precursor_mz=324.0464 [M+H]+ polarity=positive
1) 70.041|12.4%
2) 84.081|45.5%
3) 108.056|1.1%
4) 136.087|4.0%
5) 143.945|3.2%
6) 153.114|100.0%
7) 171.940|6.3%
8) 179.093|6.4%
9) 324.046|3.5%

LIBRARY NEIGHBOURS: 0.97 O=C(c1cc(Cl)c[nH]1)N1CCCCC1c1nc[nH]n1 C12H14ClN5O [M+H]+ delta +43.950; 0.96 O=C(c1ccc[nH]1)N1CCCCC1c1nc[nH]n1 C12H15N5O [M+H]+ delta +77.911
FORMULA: C12H14BrN5O
FRAGMENTS: 153.114 C7H13N4+, 84.081 C5H10N+, 70.041 C2H4N3+
NAME: 1-(4-bromo-1H-pyrrole-2-carbonyl)-2-(1H-1,2,4-triazol-3-yl)piperidine
SMILES: C1CCN(C(=O)c2cc(Br)c[nH]2)C(c2nc[nH]n2)C1
INSTRUMENT: Bruker timsTOF Pro 2
COLLISION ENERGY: stepped 20/40/60 eV
CCS: 165.4
